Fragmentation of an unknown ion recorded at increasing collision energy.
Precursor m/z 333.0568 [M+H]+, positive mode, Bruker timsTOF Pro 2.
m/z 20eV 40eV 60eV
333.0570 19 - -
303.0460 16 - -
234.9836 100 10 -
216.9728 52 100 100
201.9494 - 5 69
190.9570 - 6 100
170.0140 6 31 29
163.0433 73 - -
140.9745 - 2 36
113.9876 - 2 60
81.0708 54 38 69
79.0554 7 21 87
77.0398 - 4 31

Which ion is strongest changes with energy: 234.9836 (C8H8ClO4S+) at the low end, 190.9570 (C6H4ClO3S+) at the high end.
1. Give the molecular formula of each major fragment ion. 303.0460 C13H16ClO4S+, 234.9836 C8H8ClO4S+, 216.9728 C8H6ClO3S+, 201.9494 C7H3ClO3S+, 190.9570 C6H4ClO3S+, 163.0433 C6H11O3S+, 140.9745 C6H2ClO2+, 113.9876 C5H3ClO+
2. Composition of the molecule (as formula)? C14H17ClO5S
3. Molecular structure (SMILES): c1c(Cl)c(S(=O)(=O)CCC2CCCO2)cc2c1OCCO2
